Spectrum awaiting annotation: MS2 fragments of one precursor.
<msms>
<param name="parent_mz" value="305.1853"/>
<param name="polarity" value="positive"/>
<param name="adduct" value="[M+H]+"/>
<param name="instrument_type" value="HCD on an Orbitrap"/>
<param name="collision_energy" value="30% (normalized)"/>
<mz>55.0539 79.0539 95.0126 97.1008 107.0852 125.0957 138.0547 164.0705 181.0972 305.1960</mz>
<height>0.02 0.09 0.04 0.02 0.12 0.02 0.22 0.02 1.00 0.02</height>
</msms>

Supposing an [M+H]+ ion, M works out to 305.1853 - 1.0073 = 304.1780 Da.
A 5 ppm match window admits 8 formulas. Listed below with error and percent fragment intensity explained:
C12H25ClN6O +0.6 ppm, 100%
C11H25N6O2P +1.2 ppm, 99%
C17H24N2O3 -2.2 ppm, 100%
C10H21FN8O2 +2.9 ppm, 99%
C10H24N8OS -4.5 ppm, 98%
Tied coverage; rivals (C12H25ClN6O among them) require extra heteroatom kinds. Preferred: C17H24N2O3, -2.2 ppm, RDBE 7.
Main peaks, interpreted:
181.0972 C9H13N2O2+, loss of C8H12O
138.0547 C7H8NO2+, loss of C10H17NO
107.0852 C8H11+, loss of C9H14N2O3
95.0126 C5H3O2+, loss of C12H22N2O
79.0539 C6H7+, loss of C11H18N2O3
Conclusion: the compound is C1CN(C(=O)CCC2CCCC2)CCN1C(=O)c1ccco1, formula C17H24N2O3.
